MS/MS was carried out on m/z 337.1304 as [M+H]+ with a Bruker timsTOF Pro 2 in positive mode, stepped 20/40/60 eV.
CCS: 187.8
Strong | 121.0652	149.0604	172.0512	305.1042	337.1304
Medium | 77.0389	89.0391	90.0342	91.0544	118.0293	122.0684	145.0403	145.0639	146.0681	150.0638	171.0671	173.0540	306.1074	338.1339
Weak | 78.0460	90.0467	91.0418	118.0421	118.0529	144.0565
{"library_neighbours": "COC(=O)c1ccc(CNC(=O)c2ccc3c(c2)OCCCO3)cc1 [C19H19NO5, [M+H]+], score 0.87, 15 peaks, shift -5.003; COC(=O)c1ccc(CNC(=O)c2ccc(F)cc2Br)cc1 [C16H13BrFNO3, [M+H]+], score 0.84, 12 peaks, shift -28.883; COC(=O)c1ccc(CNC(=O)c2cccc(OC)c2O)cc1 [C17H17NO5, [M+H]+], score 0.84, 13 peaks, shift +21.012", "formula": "C18H16N4O3", "fragments": "305.1042 C17H13N4O2+, 172.0512 C9H6N3O+, 149.0604 C9H9O2+, 121.0652 C8H9O+, 91.0544 C7H7+", "smiles": "COC(=O)c1ccc(CNC(=O)c2ccc(-n3cncn3)cc2)cc1"}
